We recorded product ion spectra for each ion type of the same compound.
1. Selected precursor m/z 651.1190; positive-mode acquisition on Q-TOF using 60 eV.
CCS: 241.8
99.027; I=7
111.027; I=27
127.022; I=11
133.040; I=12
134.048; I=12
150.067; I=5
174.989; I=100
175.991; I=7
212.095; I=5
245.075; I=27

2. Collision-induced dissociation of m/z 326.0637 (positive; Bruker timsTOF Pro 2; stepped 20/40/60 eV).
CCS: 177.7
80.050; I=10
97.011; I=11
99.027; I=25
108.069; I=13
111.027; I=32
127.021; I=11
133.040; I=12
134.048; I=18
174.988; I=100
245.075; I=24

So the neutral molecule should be 325.0559 from 651.1190 as [2M+H]+; 325.0564 from 326.0637 as [M+H]+.
{"formula": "C13H15N3O3S2", "fragments": "from the [M+H]+ precursor, 174.988 C6H7O2S2+; 134.048 C7H6N2O+; 111.027 C6H7S+; 108.069 C6H8N2+; 99.027 C5H7S+", "smiles": "CCc1ccc(S(=O)(=O)Nc2cccc(NC(N)=O)c2)s1"}
